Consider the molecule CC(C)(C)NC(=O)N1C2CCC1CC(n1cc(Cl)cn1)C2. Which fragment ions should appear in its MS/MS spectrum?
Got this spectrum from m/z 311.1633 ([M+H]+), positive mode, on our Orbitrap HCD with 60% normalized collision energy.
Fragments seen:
Dominant (above 30% of base peak): m/z 93.0694 [C7H9+]; 110.0960 [C7H12N+]
Intermediate (5-30%): m/z 67.0538 [C5H7+]; 68.0490 [C4H6N+]; 91.0538 [C7H7+]; 95.0487 [C6H7O+]; 103.0053 [C3H4ClN2+]; 238.0742 [C11H13ClN3O+]
Minor (below 5%): m/z 55.0539 [C4H7+]; 57.0695 [C4H9+]; 82.0647 [C5H8N+]; 105.0442 [C6H5N2+]
